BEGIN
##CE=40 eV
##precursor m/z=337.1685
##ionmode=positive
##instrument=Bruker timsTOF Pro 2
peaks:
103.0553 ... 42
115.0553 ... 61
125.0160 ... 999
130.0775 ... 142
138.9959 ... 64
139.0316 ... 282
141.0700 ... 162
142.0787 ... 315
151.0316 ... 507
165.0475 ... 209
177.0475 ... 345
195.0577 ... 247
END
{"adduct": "[M+H]+", "formula": "C18H25ClN2O2", "groups": "amide, secondary amine, benzene ring, piperidine, aryl chloride", "smiles": "CNC1CCN(C(=O)C2(c3ccccc3Cl)CCOCC2)CC1"}
